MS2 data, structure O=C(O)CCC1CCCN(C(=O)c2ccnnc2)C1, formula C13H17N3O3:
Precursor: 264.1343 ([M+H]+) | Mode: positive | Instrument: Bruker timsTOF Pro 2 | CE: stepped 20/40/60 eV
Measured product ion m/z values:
Large (> 30 %): 264.134
Medium (5–30 %): 246.124, 202.098, 156.102, 109.040, 107.024, 96.081, 82.029, 81.045
Small (≤ 5 %): 138.092, 110.097, 95.086, 94.065
Collision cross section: 159.0
